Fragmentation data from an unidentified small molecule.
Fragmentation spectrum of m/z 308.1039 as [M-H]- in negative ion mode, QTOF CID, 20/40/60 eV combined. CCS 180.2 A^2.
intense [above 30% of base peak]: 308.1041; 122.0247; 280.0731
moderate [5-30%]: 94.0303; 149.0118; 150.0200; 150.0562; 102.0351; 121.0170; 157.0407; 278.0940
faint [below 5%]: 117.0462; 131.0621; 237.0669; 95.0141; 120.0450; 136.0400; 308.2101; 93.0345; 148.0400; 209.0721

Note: [M-H]- assumed; M = 308.1039 + 1.0073 = 309.1112 Da.
Q: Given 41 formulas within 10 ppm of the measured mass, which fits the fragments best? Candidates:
C17H15N3O3 -0.5 ppm, 100%
C8H17FN7O3P -0.9 ppm, 100%
C9H17ClFN7O2 -1.5 ppm, 89%
C14H16FN3O4 -4.2 ppm, 98%
Equal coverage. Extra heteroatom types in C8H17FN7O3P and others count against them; C17H15N3O3 stands (-0.5 ppm, RDBE 12).
Annotated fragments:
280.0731 C15H10N3O3-, loss of ethylene (C2H4)
150.0562 C8H8NO2-, loss of C9H6N2O
150.0200 C7H4NO3-, loss of C10H10N2
149.0118 C7H3NO3-, loss of C10H11N2
122.0247 C6H4NO2-, loss of C11H10N2O
102.0351 C7H4N-, loss of C10H10N2O3
94.0303 C5H4NO-, loss of C12H10N2O2
Everything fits N#Cc1cccc(NCC(=O)Nc2ccc3c(c2)OCCO3)c1, a C17H15N3O3 molecule.
Alternative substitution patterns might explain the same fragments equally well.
